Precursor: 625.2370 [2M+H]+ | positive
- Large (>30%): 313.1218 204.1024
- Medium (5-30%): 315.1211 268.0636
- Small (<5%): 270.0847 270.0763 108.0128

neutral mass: 312.1144
formula: C14H20N2O4S
smiles: CC(C(=O)N1CC(O)C1)c1ccc(S(=O)(=O)N(C)C)cc1
name: 4-[1-(3-hydroxyazetidin-1-yl)-1-oxopropan-2-yl]-N,N-dimethylbenzene-1-sulfonamide
instrument: Bruker timsTOF Pro 2
collision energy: 20/40/60 eV combined
ccs: 236.7
